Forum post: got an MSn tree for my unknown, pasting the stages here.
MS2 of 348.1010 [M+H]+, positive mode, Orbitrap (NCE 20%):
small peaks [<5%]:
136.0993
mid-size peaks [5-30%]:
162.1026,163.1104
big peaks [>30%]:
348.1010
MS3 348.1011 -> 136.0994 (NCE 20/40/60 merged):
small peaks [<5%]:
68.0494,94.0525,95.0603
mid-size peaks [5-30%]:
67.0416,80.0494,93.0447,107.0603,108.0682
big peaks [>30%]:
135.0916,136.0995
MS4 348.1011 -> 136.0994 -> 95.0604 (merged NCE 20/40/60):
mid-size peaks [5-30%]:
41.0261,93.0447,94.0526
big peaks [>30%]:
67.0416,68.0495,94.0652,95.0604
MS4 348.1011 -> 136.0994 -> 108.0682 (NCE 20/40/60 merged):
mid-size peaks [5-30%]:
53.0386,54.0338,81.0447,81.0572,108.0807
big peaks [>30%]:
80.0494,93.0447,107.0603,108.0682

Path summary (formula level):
C16H18N3O4S+ -(C8H6NO4S)-> C8H12N2+ -(C3H5)-> C5H7N2+
C16H18N3O4S+ -(C8H6NO4S)-> C8H12N2+ -(C2H4)-> C6H8N2+
Based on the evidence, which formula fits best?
C16H17N3O4S
Write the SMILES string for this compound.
O=S(=O)(Nc1ccc(N2CCCC2)nc1)c1cccc2c1OCO2
Name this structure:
N-[6-(pyrrolidin-1-yl)pyridin-3-yl]-1,3-dioxaindane-4-sulfonamide
